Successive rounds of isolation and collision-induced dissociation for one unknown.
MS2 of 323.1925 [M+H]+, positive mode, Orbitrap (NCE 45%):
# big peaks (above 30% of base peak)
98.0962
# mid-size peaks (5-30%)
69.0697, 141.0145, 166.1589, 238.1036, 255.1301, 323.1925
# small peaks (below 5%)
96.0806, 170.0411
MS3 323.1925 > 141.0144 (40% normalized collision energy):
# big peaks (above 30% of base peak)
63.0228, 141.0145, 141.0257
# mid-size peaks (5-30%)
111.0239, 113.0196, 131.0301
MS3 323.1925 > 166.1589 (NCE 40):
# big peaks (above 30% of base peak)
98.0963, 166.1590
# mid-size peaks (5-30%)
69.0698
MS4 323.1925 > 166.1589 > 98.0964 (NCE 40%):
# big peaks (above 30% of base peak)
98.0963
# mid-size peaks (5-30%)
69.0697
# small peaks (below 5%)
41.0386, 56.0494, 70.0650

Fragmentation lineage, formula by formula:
C18H25F2N2O+ -(C11H22N2)-> C7H3F2O+
C18H25F2N2O+ -(C7H5F2NO)-> C11H20N+ -(C5H8)-> C6H12N+
formula: C18H24F2N2O
smiles: O=C(NCC1CCN(C2CCCC2)CC1)c1c(F)cccc1F
